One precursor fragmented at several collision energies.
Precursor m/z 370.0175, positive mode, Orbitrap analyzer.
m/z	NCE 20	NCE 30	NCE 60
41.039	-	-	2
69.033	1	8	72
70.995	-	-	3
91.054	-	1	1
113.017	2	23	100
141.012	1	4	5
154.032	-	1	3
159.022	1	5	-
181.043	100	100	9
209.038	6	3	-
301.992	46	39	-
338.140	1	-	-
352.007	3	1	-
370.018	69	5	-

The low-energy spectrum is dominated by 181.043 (C8H9N2OS+), the high-energy spectrum by 113.017 (C4H5N2S+).
{"adduct": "[M+H]+", "fragments": "301.992 C11H10Cl2N3OS+; 181.043 C8H9N2OS+; 113.017 C4H5N2S+; 69.033 C4H5O+", "formula": "C15H13Cl2N3O2S", "smiles": "O=C(Cc1csc(NC(=O)C2CC2)n1)Nc1ccc(Cl)c(Cl)c1"}
